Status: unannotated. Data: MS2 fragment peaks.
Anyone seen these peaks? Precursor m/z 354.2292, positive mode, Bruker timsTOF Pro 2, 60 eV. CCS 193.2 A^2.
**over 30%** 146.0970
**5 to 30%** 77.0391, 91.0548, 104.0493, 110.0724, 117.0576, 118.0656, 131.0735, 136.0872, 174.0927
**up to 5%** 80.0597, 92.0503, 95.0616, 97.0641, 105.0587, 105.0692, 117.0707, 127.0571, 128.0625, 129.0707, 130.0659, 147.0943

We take [M+H]+, so the intact neutral weighs 354.2292 - 1.0073 = 353.2219 Da.
A 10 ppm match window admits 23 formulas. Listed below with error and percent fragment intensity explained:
C20H27N5O +1.0 ppm, 96%
C17H28FN5O2 -2.2 ppm, 98%
C18H32N3O2P -3.7 ppm, 98%
Parsimony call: C20H27N5O (+1.0 ppm, RDBE 10) beats C17H28FN5O2, which covers the fragments equally but needs more heteroatom kinds.
Fragments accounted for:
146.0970 C10H12N+, loss of C10H16N4O
131.0735 C9H9N+, loss of C11H19N4O
118.0656 C8H8N+, loss of C12H20N4O
110.0724 C5H8N3+, loss of C15H20N2O
104.0493 C7H6N+, loss of C13H22N4O
Parts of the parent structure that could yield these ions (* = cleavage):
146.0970 *c1cccc(N2CCCC2)c1
Identified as N-[1-(1-methyl-1H-imidazol-2-yl)piperidin-4-yl]-3-(pyrrolidin-1-yl)benzamide (C20H27N5O); SMILES: Cn1ccnc1N1CCC(NC(=O)c2cccc(N3CCCC3)c2)CC1
